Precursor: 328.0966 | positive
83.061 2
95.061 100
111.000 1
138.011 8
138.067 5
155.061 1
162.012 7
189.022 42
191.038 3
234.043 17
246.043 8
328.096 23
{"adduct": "[M+H]+", "neutral_mass": "327.0887", "formula": "C16H14ClN5O", "precursor_ion": "C16H15ClN5O+", "fragments": "246.043 C12H9ClN3O+, 234.043 C11H9ClN3O+, 191.038 C10H8ClN2+, 189.022 C10H6ClN2+, 138.067 C6H8N3O+, 95.061 C5H7N2+", "rdbe": "12", "smiles": "Cc1n[nH]cc1CNC(=O)c1ccnc(-c2ccc(Cl)cc2)n1", "instrument": "Bruker timsTOF Pro 2", "collision_energy": "20/40/60 eV combined", "ccs": "191.1"}
